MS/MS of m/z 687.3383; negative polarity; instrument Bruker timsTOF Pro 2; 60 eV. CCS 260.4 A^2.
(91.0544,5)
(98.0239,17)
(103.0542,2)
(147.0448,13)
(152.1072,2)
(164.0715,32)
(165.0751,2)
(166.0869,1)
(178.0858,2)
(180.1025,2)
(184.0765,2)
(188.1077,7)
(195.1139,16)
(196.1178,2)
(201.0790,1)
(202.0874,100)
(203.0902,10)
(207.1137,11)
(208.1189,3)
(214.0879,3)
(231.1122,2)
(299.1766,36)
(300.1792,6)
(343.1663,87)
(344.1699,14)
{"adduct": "[2M-H]-", "neutral_mass": "344.1736", "formula": "C19H24N2O4", "fragments": "343.1663 C19H23N2O4-; 299.1766 C18H23N2O2-; 202.0874 C12H12NO2-", "smiles": "O=C(NC(Cc1ccccc1)C(=O)O)C1CC(=O)N(C2CCCC2)C1"}
